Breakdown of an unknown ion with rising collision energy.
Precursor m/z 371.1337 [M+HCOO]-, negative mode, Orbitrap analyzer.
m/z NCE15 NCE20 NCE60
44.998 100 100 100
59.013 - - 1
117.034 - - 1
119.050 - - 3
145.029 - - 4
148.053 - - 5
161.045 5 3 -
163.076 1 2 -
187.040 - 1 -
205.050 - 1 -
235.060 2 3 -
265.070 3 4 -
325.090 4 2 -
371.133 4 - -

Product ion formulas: 44.998 CHO2-
State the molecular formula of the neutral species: C16H22O7
What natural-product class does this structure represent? Shikimates and Phenylpropanoids / Phenylpropanoids (C6-C3) / Cinnamic acids and derivatives
Give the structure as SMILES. C=CCc1ccc(OC2OC(CO)C(O)C(O)C2O)c(OC)c1
Which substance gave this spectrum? Eugenyl glucoside
